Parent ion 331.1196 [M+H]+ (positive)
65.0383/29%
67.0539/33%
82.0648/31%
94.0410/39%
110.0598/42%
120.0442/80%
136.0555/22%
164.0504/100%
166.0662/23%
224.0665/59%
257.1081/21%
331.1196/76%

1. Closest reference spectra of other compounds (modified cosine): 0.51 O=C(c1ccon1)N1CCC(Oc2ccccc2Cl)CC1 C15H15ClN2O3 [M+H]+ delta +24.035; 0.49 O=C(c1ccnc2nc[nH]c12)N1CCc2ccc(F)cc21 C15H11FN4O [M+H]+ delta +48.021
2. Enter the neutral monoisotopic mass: 330.1128
3. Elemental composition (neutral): C16H15FN4O3
4. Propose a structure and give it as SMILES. Cc1c(F)cccc1NC(=O)c1cn(CC(O)c2ccco2)nn1
5. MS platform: Orbitrap ID-X
6. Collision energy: NCE 15/20/30/60 merged
